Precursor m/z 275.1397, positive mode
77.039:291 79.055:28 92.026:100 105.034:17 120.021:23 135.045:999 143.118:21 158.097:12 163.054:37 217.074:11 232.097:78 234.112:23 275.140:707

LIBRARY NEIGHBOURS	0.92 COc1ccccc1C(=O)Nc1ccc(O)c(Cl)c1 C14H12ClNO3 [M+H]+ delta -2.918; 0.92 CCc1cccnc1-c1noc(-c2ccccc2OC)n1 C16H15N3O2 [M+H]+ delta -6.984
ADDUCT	[M+H-CH3OH]+
FORMULA	C16H22N2O4
SMILES	CNC(=O)C1(COC)CCCN1C(=O)c1ccccc1OC
INSTRUMENT	Bruker timsTOF Pro 2
COLLISION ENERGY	stepped 20/40/60 eV
CCS	158.6
